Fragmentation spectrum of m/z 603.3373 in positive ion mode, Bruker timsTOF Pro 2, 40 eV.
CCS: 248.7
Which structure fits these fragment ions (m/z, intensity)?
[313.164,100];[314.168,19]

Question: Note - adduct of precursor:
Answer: [2M+Na]+
Question: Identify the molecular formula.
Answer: C15H22N4O2
Question: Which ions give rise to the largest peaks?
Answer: 313.164 C15H22N4NaO2+
